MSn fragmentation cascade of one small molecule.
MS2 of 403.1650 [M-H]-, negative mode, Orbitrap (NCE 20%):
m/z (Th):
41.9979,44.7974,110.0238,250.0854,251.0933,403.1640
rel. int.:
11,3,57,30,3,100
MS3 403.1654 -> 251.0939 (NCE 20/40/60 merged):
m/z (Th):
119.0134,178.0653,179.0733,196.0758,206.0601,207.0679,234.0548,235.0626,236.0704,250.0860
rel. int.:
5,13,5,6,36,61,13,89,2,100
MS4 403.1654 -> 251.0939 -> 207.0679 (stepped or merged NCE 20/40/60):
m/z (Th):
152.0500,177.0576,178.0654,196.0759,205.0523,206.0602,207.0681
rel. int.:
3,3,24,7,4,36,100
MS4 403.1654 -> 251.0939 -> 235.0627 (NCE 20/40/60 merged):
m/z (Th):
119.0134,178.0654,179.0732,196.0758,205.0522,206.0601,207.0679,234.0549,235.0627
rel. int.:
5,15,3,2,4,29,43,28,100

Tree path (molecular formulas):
C24H23N2O4- -(C8H10NO2)-> C16H13NO2- -(C2H4O)-> C14H9NO-
C24H23N2O4- -(C8H10NO2)-> C16H13NO2- -(CH4)-> C15H9NO2-
Formula	C24H24N2O4
Smiles	CCOc1ccc(C(CNC(=O)c2ccco2)c2c[nH]c3ccccc23)cc1OC
